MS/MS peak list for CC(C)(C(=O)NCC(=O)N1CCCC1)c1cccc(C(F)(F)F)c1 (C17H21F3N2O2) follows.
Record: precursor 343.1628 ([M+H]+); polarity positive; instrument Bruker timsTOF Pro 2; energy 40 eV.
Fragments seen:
72.082|7
129.103|2
159.042|45
187.074|100
